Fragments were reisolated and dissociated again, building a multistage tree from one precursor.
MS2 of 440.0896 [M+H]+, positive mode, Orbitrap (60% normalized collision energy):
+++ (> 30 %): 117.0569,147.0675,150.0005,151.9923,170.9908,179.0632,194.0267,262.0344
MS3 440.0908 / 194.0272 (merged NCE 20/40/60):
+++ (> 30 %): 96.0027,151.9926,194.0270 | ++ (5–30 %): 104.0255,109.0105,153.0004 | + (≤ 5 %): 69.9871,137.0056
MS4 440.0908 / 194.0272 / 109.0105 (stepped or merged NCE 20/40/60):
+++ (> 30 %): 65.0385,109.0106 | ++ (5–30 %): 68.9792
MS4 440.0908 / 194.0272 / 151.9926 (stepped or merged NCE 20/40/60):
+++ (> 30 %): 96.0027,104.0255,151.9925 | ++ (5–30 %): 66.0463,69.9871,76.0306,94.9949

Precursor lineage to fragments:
C19H20F2N3O3S2+, minus C10H12F2N2OS gives C9H8NO2S+, minus C2H4N gives C7H4O2S+
Formula: C19H19F2N3O3S2
Smiles: Cc1nn(CCNC(=O)c2ccccc2S(=O)(=O)C(F)F)c(C)c1-c1ccsc1
Name: 2-difluoromethanesulfonyl-N-{2-[3,5-dimethyl-4-(thiophen-3-yl)-1H-pyrazol-1-yl]ethyl}benzamide
